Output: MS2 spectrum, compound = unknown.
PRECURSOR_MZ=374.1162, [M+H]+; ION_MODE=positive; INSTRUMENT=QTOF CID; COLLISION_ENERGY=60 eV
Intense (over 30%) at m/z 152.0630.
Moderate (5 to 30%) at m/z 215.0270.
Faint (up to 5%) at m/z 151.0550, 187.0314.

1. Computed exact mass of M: 373.1081
2. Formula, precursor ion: C20H21ClNO4+
3. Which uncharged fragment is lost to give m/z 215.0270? C7H13NO3
4. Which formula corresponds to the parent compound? C20H20ClNO4
5. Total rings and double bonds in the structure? 11
6. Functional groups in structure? carboxylic acid; amide; benzene ring; aryl chloride
7. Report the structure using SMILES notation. O=C(NC(C(=O)O)C1CCCOC1)c1cc(-c2ccccc2)ccc1Cl
8. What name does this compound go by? 2-({4-chloro-[1,1'-biphenyl]-3-yl}formamido)-2-(oxan-3-yl)acetic acid
